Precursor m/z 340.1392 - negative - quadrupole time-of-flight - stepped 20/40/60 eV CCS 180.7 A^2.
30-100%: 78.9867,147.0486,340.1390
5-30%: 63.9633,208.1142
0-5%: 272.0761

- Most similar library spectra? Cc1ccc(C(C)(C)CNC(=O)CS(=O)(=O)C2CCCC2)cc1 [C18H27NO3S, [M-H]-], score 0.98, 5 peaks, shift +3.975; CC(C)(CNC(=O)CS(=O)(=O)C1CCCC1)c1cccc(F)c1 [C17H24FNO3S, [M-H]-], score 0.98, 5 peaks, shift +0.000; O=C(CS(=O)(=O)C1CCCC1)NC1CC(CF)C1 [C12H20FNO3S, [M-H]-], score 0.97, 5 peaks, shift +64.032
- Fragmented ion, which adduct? [M-H]-
- Mass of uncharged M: 341.1461
- what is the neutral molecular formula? C17H24FNO3S
- Precursor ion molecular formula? C17H23FNO3S-
- For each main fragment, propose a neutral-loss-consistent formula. 147.0486 C6H11O2S-; 78.9867 CH3O2S-; 63.9633 O2S-
- SMILES: CC(C)(CNC(=O)CS(=O)(=O)C1CCCC1)c1ccc(F)cc1
- So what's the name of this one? 2-(cyclopentanesulfonyl)-N-[2-(4-fluorophenyl)-2-methylpropyl]acetamide
